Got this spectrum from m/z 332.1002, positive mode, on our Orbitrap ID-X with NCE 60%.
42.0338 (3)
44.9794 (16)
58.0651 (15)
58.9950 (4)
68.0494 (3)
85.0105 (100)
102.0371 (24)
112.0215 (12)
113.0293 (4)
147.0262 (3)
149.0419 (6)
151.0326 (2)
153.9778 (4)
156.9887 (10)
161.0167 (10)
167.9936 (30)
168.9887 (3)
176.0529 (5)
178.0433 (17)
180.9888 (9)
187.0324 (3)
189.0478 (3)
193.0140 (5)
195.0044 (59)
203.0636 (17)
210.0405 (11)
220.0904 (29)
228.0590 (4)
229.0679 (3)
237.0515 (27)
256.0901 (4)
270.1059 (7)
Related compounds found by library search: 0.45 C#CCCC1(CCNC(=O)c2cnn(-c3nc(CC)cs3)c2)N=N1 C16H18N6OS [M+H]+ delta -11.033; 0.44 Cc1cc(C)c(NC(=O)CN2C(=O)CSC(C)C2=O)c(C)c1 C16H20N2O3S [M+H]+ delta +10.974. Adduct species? [M+H]+. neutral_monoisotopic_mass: 331.0925. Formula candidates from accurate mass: C16H23Cl2NS (+0.3 ppm), C15H17N5S2 (+1.2 ppm), C13H18ClN3O5 (-1.7 ppm); 32 CHNOPSFCl formulas within 5 ppm. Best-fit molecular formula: C15H17N5S2. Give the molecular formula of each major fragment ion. 220.0904 C11H14N3S+, 203.0636 C11H11N2S+, 178.0433 C8H8N3S+, 161.0167 C8H5N2S+. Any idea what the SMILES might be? Cc1nnsc1CNc1ncnc2sc3c(c12)CCC(C)C3.
